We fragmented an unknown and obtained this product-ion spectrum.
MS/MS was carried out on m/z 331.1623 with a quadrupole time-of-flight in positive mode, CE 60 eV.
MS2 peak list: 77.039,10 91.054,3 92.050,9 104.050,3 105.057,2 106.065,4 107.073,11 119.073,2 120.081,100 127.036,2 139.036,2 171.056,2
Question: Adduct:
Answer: [M+H]+
Question: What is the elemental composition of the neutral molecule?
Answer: C19H20F2N2O
Question: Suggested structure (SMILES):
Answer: Cc1ccc(CCNC(=O)C2(c3c(F)cccc3F)CCC2)cn1
